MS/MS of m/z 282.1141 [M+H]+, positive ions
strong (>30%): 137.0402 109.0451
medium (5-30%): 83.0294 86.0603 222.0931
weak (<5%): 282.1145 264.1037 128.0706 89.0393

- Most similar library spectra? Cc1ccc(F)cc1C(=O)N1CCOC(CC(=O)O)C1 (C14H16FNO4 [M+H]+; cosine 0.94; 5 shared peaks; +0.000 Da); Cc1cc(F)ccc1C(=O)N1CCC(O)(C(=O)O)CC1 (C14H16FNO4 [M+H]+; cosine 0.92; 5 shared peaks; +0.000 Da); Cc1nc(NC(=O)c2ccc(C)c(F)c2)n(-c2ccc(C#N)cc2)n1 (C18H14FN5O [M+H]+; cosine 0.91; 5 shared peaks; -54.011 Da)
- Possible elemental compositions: C14H16FNO4 (+1.7 ppm), C12H18F3NOS (+2.5 ppm), C7H19N7OS2 (-8.6 ppm); 25 CHNOPSFCl formulas within 10 ppm
- what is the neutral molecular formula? C14H16FNO4
- Observed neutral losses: C2H4O2 (acetic acid) to 222.0931
- Resolved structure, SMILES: Cc1cc(C(=O)N2CCOCC2CC(=O)O)ccc1F
- Instrument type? Bruker timsTOF Pro 2
- Collision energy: stepped 20/40/60 eV
- CCS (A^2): 160.0
